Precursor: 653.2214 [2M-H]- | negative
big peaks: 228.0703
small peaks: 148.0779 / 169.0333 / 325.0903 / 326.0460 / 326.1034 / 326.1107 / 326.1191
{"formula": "C15H21NO5S", "fragments": "228.0703 C10H14NO3S-", "smiles": "N(C)(C1CC(C(=O)O)C1)S(=O)(=O)c1c(C)cc(C)cc1OC", "instrument": "Bruker timsTOF Pro 2", "collision_energy": "60 eV", "ccs": "237.6"}
